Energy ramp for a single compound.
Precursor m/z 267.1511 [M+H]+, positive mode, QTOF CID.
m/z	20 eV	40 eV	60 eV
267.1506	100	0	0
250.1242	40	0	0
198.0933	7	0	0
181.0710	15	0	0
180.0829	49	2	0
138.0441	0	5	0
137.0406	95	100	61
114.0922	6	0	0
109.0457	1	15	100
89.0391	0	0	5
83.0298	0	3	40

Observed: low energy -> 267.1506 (C14H20FN2O2+) base peak; high energy -> 109.0457 (C7H6F+) base peak.
fragments: 250.1242 C14H17FNO2+; 180.0829 C10H11FNO+; 137.0406 C8H6FO+; 109.0457 C7H6F+
formula: C14H19FN2O2
smiles: Cc1ccc(C(=O)N2CCOC(C(C)N)C2)c(F)c1
